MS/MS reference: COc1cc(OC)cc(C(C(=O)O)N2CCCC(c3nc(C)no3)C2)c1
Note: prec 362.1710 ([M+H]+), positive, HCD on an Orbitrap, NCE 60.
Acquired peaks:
84.0804 7 C5H10N+
91.0538 8 C7H7+
95.0487 9 C6H7O+
108.0566 8
124.0515 33
125.0593 7 C7H9O2+
135.0438 10 C8H7O2+
139.0750 100 C8H11O2+
139.0865 18 C7H11N2O+
151.0750 27 C9H11O2+
163.0386 30 C9H7O3+
195.0650 9 C10H11O4+
